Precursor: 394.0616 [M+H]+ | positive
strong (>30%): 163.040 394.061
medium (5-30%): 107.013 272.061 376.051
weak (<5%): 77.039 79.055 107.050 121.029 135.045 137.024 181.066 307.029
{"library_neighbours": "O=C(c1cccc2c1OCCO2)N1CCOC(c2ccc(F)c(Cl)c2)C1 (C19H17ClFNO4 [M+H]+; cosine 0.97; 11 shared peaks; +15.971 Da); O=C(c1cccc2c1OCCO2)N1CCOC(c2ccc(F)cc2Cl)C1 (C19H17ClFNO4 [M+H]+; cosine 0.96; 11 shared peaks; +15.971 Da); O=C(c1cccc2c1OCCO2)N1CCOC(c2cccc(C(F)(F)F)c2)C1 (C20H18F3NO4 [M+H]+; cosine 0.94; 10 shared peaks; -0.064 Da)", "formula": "C19H17Cl2NO4", "neutral_losses": "H2O (water) to 376.051", "smiles": "C1COC(c2ccc(Cl)c(Cl)c2)CN1C(=O)c1cccc2c1OCCO2", "instrument": "Bruker timsTOF Pro 2", "collision_energy": "20/40/60 eV combined", "ccs": "187.8"}
